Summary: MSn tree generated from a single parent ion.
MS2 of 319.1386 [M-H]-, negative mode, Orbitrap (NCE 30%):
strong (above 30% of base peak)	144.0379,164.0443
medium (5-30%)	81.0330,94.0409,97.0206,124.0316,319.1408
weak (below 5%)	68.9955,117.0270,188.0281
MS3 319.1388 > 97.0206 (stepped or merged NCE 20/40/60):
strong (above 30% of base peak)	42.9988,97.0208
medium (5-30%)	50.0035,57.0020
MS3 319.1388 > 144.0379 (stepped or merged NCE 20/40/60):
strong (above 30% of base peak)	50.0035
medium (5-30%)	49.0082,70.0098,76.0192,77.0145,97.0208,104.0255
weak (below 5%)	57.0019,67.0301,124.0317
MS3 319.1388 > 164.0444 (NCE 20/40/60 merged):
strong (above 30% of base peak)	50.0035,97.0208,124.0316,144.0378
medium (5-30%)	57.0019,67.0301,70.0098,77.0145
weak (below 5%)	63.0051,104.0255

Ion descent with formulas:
C13H18F3N4O2- -(C8H14FNO2)-> C5H4F2N3-
C13H18F3N4O2- -(C8H13NO2)-> C5H5F3N3-
Question: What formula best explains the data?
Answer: C13H19F3N4O2
Question: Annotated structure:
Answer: CC1(C)CC(NC(=O)Nc2cnn(CC(F)(F)F)c2)CCO1
